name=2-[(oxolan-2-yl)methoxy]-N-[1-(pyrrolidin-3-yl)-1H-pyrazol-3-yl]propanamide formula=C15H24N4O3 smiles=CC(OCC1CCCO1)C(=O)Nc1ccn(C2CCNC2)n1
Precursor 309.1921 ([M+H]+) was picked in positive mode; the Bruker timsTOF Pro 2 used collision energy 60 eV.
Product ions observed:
m/e, Abund (%), assignment
70.0651, 100, C4H8N+
110.0718, 68, C5H8N3+
131.0594, 62, 
85.0645, 33, C5H9O+
84.0554, 28, C3H6N3+
173.0713, 17, C10H9N2O+
96.0815, 16, C6H10N+
96.0566, 13, C4H6N3+
67.0561, 12, 
68.0499, 11, C4H6N+
77.0383, 10, 
84.0797, 10, C5H10N+
120.0578, 8, 
145.0711, 6, 
80.0503, 5, C5H6N+
153.1115, 5, C7H13N4+
92.0490, 5, C6H6N+
122.0748, 5, 
145.0764, 4, 
121.0585, 4, 
